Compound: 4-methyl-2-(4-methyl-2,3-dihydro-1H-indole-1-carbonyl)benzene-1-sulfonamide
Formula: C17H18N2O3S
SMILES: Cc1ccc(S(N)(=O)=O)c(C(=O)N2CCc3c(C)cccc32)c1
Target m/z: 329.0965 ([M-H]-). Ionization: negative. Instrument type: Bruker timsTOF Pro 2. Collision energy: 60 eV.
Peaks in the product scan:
S 30-100%: 78.9735 [HNO2S-],130.0665 [C9H8N-]
M 5-30%: 61.9709 [NOS-],63.9628 [O2S-],77.9653 [NO2S-],79.9821 [H2NO2S-],132.0819 [C9H10N-],169.0213 [C7H7NO2S-]
